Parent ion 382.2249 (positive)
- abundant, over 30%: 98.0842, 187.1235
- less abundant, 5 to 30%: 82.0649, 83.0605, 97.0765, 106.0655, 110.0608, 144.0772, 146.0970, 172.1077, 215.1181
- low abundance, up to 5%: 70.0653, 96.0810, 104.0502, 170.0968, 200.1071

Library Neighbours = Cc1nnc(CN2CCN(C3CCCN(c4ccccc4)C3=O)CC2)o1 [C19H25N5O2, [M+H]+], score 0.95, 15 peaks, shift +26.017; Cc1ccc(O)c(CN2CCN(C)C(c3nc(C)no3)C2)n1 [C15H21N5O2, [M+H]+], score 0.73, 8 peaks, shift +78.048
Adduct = [M+H]+
Neutral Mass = 381.2165
Candidate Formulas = C21H27N5O2 (+3.0 ppm), C13H32ClN9S (-3.6 ppm), C18H31N5O2S (-5.8 ppm), C19H26F3N5 (+9.4 ppm); 35 CHNOPSFCl formulas within 10 ppm
Formula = C21H27N5O2
Fragments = 215.1181 C13H15N2O+, 187.1235 C12H15N2+, 146.0970 C10H12N+, 106.0655 C7H8N+, 98.0842 C5H10N2+, 97.0765 C5H9N2+, 83.0605 C4H7N2+, 82.0649 C5H8N+
Groups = lactam, tertiary amine, benzene ring, piperazine
Smiles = O=C1C(N2CCN(Cc3nnc(C4CC4)o3)CC2)CCCN1c1ccccc1
Instrument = Bruker timsTOF Pro 2
Collision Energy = 60 eV
Ccs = 198.7
